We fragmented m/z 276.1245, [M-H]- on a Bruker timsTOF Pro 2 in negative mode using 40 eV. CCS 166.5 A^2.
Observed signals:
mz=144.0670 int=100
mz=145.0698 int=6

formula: C15H19NO4
smiles: Cc1ccccc1CC(=O)N1CC(C)OC(C(=O)O)C1
name: rac-(2R,6S)-6-methyl-4-[2-(2-methylphenyl)acetyl]morpholine-2-carboxylic acid
